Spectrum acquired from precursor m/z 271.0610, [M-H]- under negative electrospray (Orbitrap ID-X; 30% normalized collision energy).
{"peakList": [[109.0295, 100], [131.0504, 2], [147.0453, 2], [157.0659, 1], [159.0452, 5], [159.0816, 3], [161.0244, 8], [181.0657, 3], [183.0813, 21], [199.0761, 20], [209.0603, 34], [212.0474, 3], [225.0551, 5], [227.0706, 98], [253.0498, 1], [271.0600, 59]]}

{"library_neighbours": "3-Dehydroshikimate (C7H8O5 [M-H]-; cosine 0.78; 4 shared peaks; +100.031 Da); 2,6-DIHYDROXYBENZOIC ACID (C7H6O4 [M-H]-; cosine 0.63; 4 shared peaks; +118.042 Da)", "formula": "C15H12O5", "fragments": "227.0706 C14H11O3-, 209.0603 C14H9O2-, 199.0761 C13H11O2-, 183.0813 C13H11O-, 109.0295 C6H5O2-", "class": "Benzofurans / Benzofuranones", "smiles": "Cc1cc(O)c2c(c1)C(=O)OC2c1c(O)cccc1O", "name": "3-(2,6-dihydroxyphenyl)-4-hydroxy-6-methyl-3H-2-benzofuran-1-one"}
